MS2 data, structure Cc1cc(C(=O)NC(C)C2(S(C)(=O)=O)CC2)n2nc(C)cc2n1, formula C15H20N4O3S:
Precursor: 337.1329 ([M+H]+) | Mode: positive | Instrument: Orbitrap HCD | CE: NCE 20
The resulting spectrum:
• 81.0004 <2> = CH5O2S+
• 85.0647 <2>
• 126.0545 <3>
• 147.0474 <8> = C6H11O2S+
• 148.0868 <7> = C8H10N3+
• 154.0494 <2>
• 191.0927 <11> = C9H11N4O+
• 337.1329 <100> = C15H21N4O3S+
